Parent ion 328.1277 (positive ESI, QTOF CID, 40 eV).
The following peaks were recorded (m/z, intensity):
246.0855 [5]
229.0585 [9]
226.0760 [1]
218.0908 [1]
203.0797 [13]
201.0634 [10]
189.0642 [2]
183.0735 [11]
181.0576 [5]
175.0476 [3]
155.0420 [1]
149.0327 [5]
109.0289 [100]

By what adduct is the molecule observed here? [M+H]+. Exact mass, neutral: 327.1195. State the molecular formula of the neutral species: C15H16F3N3O2. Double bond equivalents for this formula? 8. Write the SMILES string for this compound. c1c(C2CCCN(C(=O)c3ccc(C)o3)C2)n[nH]c1C(F)(F)F.
